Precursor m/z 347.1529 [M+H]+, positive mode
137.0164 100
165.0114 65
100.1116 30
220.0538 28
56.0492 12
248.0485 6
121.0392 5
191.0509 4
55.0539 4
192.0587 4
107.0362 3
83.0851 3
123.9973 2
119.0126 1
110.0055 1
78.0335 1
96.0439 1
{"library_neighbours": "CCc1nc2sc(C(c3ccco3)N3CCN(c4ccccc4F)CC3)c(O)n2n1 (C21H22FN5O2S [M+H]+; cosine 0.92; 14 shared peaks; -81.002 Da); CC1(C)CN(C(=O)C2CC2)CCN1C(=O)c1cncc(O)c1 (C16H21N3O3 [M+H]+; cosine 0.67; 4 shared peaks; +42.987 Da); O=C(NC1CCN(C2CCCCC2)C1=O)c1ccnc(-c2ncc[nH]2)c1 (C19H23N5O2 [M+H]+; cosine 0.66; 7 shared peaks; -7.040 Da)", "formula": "C17H22N4O2S", "smiles": "CCc1nc2sc(C(c3ccco3)N3CCCC(C)C3)c(O)n2n1", "instrument": "Orbitrap ID-X", "collision_energy": "60% (normalized)"}
